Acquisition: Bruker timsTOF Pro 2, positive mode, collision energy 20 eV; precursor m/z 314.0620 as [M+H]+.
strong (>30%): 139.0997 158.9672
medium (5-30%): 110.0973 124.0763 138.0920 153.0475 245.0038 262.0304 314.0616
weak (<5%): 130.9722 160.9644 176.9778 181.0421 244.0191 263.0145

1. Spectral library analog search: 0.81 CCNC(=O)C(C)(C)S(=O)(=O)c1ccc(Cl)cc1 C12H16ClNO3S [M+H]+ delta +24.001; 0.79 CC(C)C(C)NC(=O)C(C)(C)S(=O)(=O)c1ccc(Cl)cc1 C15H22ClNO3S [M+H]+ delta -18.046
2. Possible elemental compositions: C14H14Cl2FN3 (-0.5 ppm), C11H17ClFNO4S (-1.2 ppm), C8H11F3N5O3P (-1.4 ppm), C14H16ClNO3S (+2.5 ppm), C10H9F2N7OS (-3.2 ppm); 68 CHNOPSFCl formulas within 10 ppm
3. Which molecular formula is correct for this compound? C14H16ClNO3S
4. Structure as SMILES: C#CC(C)NC(=O)C(C)(C)S(=O)(=O)c1ccc(Cl)cc1
